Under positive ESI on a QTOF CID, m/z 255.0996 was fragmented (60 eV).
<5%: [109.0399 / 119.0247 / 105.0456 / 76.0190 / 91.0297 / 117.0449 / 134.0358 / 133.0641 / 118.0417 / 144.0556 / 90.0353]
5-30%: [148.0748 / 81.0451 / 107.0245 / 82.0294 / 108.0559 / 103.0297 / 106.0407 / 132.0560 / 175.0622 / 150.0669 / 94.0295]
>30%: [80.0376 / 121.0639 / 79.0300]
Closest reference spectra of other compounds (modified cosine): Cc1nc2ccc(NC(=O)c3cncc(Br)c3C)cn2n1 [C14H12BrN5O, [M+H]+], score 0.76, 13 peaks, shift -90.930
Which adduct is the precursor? [M+H]+
What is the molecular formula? C12H10N6O
Fragment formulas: 175.0622 C8H7N4O+; 132.0560 C7H6N3+; 107.0245 C5H3N2O+; 106.0407 C5H4N3+; 103.0297 C6H3N2+; 81.0451 C4H5N2+; 80.0376 C4H4N2+; 79.0300 C4H3N2+
What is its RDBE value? 11
Molecular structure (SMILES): c1ncncc1C(=O)Nc1ccc2nc(C)nn2c1
